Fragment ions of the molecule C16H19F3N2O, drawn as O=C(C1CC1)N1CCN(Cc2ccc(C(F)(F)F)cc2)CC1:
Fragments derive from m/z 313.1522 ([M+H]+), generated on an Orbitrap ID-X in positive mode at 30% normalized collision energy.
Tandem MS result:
245.1257:100[C12H16F3N2+] 69.0329:40[C4H5O+] 270.1098:21[C14H15F3NO+] 313.1515:19[C16H20F3N2O+] 159.0411:5[C8H6F3+] 138.0907:5[C8H12NO+] 178.0967:3 85.0754:2[C4H9N2+] 243.1104:2[C12H14F3N2+] 112.0748:2
